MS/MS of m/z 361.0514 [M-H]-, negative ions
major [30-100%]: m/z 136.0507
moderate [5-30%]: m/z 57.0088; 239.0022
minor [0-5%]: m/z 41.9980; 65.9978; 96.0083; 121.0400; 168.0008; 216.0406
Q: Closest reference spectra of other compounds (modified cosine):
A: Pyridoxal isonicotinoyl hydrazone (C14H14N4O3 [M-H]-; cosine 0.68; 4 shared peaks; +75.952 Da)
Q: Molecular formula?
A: C16H12ClFN4O3
Q: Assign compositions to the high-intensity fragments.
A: 216.0406 C10H6N3O3-, 57.0088 CHN2O-, 41.9980 CNO-
Q: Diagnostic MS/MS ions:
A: 41.9980 = cyanate
Q: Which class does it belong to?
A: Phenylpyrrolidines
Q: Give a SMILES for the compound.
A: C(=O)(NNC1CC(=O)N(c2ccc(F)c(Cl)c2)C1=O)c1ccncc1
Q: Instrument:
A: Orbitrap ID-X
Q: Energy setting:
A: merged NCE 15/20/60
